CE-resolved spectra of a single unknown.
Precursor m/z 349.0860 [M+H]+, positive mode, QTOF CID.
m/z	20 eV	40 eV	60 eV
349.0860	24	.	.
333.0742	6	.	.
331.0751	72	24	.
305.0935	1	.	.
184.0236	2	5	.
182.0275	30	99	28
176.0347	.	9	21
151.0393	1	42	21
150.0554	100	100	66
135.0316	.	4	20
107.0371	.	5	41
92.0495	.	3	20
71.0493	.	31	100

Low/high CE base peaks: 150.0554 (C8H8NO2+) / 71.0493 (C4H7O+).
Fragments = 331.0751 C16H15N2O4S+; 182.0275 C8H8NO2S+; 176.0347 C9H6NO3+; 151.0393 C8H7O3+; 150.0554 C8H8NO2+; 135.0316 C7H5NO2+; 107.0371 C6H5NO+; 92.0495 C6H6N+
Formula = C16H16N2O5S
Smiles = COc1cc(NC(=O)c2csc(C3CCCO3)n2)ccc1C(=O)O
Name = 2-methoxy-4-[2-(oxolan-2-yl)-1,3-thiazole-4-amido]benzoic acid
